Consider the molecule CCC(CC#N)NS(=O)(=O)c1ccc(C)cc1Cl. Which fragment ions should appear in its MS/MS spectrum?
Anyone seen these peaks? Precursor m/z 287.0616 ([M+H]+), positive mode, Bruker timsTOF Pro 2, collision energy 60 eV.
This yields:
strong (>30%): 89.0387 90.0464 99.0000 125.0159
medium (5-30%): 72.9837
weak (<5%): 77.0383
